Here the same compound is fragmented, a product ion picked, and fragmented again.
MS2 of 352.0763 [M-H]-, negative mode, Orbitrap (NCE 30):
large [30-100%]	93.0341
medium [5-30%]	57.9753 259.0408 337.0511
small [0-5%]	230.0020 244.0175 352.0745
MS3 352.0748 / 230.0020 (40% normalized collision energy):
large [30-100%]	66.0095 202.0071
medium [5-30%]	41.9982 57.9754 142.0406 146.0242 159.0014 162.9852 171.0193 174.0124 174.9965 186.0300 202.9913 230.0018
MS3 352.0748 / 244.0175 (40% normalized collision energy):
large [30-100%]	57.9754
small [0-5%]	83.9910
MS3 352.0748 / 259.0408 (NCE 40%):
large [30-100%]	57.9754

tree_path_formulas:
C18H14N3O3S-, minus C8H10O gives C10H4N3O2S-
C18H14N3O3S-, minus C7H8O gives C11H6N3O2S-
Q: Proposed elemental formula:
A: C18H15N3O3S
Q: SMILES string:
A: COc1ccc(O)c(-c2csc3nc(COc4ccccc4)nn23)c1
